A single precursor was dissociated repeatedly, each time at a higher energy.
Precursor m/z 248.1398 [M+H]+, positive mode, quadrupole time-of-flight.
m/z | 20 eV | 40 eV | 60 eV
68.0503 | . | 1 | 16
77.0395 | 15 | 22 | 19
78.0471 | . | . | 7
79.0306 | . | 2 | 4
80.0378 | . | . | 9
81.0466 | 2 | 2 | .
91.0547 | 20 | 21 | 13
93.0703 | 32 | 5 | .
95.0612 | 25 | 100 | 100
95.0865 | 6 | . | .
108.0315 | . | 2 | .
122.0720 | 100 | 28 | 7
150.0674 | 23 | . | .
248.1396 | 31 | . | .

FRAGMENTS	150.0674 C7H8N3O+, 122.0720 C6H8N3+, 93.0703 C7H9+, 91.0547 C7H7+, 77.0395 C6H5+, 68.0503 C4H6N+
FORMULA	C13H17N3O2
SMILES	COC1CC(NC(=O)c2ccncn2)C12CCC2
